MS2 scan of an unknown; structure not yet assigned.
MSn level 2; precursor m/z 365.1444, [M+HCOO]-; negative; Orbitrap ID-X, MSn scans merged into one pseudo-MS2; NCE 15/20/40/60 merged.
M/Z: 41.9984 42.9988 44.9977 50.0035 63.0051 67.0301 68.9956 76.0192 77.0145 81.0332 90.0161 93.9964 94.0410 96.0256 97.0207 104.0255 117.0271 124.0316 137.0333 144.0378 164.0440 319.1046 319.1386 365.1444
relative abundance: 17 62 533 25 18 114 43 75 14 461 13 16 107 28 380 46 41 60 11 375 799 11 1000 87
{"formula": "C13H19F3N4O2", "smiles": "CC1(C)CC(NC(=O)Nc2cnn(CC(F)(F)F)c2)CCO1"}
